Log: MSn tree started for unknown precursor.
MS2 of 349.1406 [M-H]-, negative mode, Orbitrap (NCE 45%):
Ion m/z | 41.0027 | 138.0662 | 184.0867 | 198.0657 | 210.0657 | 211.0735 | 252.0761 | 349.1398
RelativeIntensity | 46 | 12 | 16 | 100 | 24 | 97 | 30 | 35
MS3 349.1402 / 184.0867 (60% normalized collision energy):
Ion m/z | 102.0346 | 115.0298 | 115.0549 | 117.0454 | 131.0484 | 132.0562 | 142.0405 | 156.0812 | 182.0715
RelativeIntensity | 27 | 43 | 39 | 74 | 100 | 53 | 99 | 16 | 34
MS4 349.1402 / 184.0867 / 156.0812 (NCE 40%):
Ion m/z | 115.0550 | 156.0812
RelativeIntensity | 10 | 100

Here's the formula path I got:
C18H17N6O2-, minus C7H7N3O2 gives C11H10N3-, minus N2 gives C11H10N-
Q: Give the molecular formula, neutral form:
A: C18H18N6O2
Q: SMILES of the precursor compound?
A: Cc1nc2c3ccccc3[nH]n2c(=O)c1CCC(=O)Nc1cnn(C)c1
Q: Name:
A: EiM08-38283
